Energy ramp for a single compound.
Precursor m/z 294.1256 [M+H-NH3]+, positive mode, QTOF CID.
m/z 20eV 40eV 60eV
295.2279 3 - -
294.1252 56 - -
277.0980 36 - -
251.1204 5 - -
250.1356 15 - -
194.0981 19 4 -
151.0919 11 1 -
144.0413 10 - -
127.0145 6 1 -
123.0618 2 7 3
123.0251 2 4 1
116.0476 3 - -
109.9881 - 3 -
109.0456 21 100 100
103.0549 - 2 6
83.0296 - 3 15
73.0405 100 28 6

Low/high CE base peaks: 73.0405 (C2H5N2O+) / 109.0456 (C7H6F+).
- Main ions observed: 277.0980 C14H14FN2O3+; 250.1356 C13H17FN3O+; 194.0981 C11H13FNO+; 151.0919 C10H12F+; 109.0456 C7H6F+; 73.0405 C2H5N2O+
- Based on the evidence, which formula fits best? C14H19FN4O3
- Any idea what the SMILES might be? CC(C)(CNC(=O)NC(C(N)=O)C(N)=O)c1ccccc1F
